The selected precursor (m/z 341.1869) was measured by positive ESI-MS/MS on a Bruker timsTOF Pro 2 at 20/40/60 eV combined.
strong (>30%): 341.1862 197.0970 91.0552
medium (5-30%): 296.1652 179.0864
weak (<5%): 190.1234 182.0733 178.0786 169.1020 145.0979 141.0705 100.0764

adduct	[M+H]+
formula	C20H24N2O3
smiles	COC1CC(C(N)=O)N(Cc2ccccc2OCc2ccccc2)C1
